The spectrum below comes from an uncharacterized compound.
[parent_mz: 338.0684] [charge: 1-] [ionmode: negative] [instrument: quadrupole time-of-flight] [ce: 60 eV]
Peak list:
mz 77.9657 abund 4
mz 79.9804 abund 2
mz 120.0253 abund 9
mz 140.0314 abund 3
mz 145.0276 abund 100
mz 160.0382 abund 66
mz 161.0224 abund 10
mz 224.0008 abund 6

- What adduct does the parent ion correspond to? [M-H]-
- Exact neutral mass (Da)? 339.0752
- PRECURSOR_FORMULA: C13H15F3NO4S-
- Peak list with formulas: 224.0008 C7H5F3NO2S-; 145.0276 C7H4F3-; 77.9657 NO2S-
- What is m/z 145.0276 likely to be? C7H4F3-
- What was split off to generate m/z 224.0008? C6H10O2
- Give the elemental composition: C13H16F3NO4S
- Unsaturation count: 5
- Substructures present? carboxylic acid; sulfonamide; benzene ring; trifluoromethyl
- Annotated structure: CC(C)CC(NS(=O)(=O)c1cccc(C(F)(F)F)c1)C(=O)O
